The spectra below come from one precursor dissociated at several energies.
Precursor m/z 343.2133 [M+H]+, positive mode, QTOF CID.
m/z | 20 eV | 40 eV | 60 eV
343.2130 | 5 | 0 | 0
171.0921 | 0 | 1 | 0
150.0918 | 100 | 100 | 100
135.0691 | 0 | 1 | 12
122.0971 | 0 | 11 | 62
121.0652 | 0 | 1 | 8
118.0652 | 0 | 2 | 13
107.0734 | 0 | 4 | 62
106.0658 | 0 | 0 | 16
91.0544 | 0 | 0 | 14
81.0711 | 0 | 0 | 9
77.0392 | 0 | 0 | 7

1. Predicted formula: C19H26N4O2
2. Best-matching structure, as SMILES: COc1cc(C)c(CN2CC3CCCC3(c3nnc(C)o3)C2)c(C)n1
